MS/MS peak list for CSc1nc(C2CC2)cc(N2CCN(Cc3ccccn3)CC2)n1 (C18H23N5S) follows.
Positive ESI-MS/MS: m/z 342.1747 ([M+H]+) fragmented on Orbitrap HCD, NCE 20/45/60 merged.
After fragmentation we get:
Peak m/z;intensity;Ion
92.049;3;C6H6N+
93.057;2;C6H7N+
110.060;7;
118.065;3;C8H8N+
135.091;6;C8H11N2+
162.102;14;C9H12N3+
188.118;4;C11H14N3+
192.059;8;C9H10N3S+
193.067;3;C9H11N3S+
208.090;78;C10H14N3S+
234.106;13;C12H16N3S+
342.174;100;C18H24N5S+
